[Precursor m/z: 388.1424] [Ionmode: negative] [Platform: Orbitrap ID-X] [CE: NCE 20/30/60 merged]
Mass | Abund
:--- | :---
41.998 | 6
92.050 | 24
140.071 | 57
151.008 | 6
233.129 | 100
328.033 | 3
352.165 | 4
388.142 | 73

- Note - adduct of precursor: [M+Cl]-
- Possible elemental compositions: C12H27N5O5S (-0.8 ppm), C10H21F2N9O3 (-1.5 ppm), C20H23N3O3 (-2.7 ppm), C13H29ClN5O2P (-4.9 ppm); 24 CHNOPSFCl formulas within 5 ppm
- Candidate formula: C20H23N3O3
- Which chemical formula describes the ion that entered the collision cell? C20H23ClN3O3-
- Determine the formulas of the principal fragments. 352.165 C20H22N3O3-, 233.129 C13H17N2O2-, 140.071 C7H10NO2-, 92.050 C6H6N-, 41.998 CNO-
- Neutral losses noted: ClH (hydrogen chloride) to 352.165
- Can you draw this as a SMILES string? O=C(Nc1ccccc1)NC1CCCC(OC(=O)Nc2ccccc2)C1
